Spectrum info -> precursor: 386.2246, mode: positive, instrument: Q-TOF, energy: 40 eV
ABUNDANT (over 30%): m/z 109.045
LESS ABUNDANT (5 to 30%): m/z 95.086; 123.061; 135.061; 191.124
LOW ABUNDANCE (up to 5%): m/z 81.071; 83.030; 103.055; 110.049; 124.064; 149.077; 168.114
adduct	[M+H]+
neutral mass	385.2166
candidate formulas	C24H32ClNO (+0.2 ppm), C22H28FN3O2 (+2.0 ppm), C15H36N3O4PS (+2.4 ppm), C15H33FN3O5P (+8.1 ppm); 52 CHNOPSFCl formulas within 10 ppm
formula	C22H28FN3O2
diagnostic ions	109.045 = fluorobenzyl
rdbe	10
smiles	O=C(N1CCOC(Cn2cccn2)C1)C1(Cc2cccc(F)c2)CCCCC1
